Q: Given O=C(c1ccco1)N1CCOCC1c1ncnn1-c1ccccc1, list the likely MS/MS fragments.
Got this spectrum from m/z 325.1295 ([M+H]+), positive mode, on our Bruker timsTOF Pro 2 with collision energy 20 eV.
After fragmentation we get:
strong (>30%): 95.013 180.066 240.077 325.130
medium (5-30%): 138.056 146.072 188.083
weak (<5%): 257.104
Ion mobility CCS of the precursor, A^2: 170.5
